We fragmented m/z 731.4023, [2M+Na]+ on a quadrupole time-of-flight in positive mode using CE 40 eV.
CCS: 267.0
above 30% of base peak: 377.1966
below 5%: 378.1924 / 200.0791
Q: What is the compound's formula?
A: C20H26N4O2
Q: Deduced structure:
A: COc1ccccc1CN(C(=O)Nc1cc(C2CCC2)nn1C)C1CC1
